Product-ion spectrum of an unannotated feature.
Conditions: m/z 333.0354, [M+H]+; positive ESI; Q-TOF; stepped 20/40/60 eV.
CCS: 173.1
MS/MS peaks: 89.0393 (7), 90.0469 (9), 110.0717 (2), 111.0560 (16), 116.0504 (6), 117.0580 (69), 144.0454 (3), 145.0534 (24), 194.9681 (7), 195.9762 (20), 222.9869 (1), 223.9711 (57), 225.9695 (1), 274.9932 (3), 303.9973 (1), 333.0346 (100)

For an [M+H]+ ion, the uncharged species has mass 333.0354 - 1.0073 = 332.0281 Da.
Elemental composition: C14H13BrN4O, +2.6 ppm, RDBE 10.
What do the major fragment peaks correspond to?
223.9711 C9H7BrNO+, loss of C5H7N3
195.9762 C8H7BrN+, loss of C6H7N3O
194.9681 C8H6BrN+, loss of C6H8N3O
117.0580 C8H7N+, loss of C6H7BrN3O
116.0504 C8H6N+, loss of C6H8BrN3O
Observed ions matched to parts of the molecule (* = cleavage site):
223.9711 *C(=O)c1cc(Br)cnc1C1CC1
195.9762 *c1cc(Br)cnc1C1CC1
194.9681 *c1cc(Br)cnc1C1CC1
117.0580 *c1cnc(C2CC2)c(*)c1
The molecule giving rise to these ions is Cc1nccc(NC(=O)c2cc(Br)cnc2C2CC2)n1 (C14H13BrN4O).
